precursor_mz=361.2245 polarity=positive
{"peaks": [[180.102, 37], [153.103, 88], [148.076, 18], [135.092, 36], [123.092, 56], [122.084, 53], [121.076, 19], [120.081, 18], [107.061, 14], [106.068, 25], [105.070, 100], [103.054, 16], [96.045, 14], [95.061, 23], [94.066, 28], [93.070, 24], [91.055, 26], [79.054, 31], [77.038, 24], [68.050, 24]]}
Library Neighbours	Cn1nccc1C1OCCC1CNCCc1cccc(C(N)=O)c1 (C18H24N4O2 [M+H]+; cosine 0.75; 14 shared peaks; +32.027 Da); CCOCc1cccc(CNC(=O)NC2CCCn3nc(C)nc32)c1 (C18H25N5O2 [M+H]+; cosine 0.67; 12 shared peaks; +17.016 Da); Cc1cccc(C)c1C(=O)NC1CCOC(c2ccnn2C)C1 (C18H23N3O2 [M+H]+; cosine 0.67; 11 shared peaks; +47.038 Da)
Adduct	[M+H]+
Candidate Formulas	C11H30ClFN8O2 (+2.2 ppm), C10H30FN8O3P (+2.7 ppm), C19H28N4O3 (+3.0 ppm); 28 CHNOPSFCl formulas within 10 ppm
Formula	C19H28N4O3
Fragments	180.102 C10H14NO2+; 153.103 C8H13N2O+; 123.092 C7H11N2+; 122.084 C7H10N2+; 105.070 C8H9+
Smiles	COC1C2CC3CN(C(=O)NCC4CCOC4c4ccnn4C)C1C3C2
Instrument	Bruker timsTOF Pro 2
Collision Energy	60 eV
Ccs	188.0
